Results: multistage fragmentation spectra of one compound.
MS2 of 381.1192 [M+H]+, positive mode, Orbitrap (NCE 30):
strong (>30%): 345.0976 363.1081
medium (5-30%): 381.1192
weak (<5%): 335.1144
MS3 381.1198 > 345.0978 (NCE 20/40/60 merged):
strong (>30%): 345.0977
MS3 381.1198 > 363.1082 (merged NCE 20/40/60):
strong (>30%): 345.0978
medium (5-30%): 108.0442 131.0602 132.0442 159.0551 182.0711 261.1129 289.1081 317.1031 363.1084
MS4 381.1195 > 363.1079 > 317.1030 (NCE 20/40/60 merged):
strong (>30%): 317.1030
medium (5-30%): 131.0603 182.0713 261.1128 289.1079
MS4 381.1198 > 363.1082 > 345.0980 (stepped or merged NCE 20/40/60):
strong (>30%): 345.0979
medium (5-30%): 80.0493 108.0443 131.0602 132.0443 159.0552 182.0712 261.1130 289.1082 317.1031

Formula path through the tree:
C19H17N4O5+ -(H4O2)-> C19H13N4O3+
C19H17N4O5+ -(H2O)-> C19H15N4O4+ -(CH2O2)-> C18H13N4O2+
C19H17N4O5+ -(H2O)-> C19H15N4O4+ -(H2O)-> C19H13N4O3+
formula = C19H16N4O5
smiles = O=C(O)Cc1ccc(Nc2nccc(Nc3ccc(O)c(C(=O)O)c3)n2)cc1
